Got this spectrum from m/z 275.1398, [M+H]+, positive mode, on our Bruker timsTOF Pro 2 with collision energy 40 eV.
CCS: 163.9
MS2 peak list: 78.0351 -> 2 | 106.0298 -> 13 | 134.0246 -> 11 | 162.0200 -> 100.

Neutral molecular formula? C15H18N2O3. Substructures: amide, benzene ring. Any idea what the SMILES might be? CC(C)C1(CNC(=O)c2cccc3oc(=O)[nH]c23)CC1.
